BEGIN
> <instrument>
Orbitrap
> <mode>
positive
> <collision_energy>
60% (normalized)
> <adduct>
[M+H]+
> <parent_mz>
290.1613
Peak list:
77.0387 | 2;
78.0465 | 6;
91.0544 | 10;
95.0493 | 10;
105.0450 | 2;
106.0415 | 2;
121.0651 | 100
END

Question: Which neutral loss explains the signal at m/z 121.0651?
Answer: C6H11N5O
Question: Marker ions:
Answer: 121.0651 = methoxybenzyl; 91.0544 = benzyl/tropylium; 77.0387 = phenyl
Question: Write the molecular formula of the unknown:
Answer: C14H19N5O2
Question: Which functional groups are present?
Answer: methoxy, benzene ring
Question: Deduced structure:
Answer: c1(Cn2nnnc2N2CCCOCC2)ccc(OC)cc1
